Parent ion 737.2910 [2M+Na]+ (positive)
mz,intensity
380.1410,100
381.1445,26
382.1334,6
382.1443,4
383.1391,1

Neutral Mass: 357.1511
Formula: C19H23N3O2S
Instrument: Bruker timsTOF Pro 2
Collision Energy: 40 eV
Ccs: 274.4
